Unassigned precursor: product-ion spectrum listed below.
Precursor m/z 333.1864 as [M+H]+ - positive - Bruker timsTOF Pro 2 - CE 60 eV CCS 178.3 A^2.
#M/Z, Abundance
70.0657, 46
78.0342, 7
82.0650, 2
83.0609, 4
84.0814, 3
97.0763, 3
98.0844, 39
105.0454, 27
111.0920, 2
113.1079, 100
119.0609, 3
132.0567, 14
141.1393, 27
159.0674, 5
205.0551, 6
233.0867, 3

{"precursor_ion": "C16H25N6S+", "formula": "C16H24N6S", "smiles": "CN1CCN(CCCSc2nnc(-c3ccccn3)n2C)CC1"}
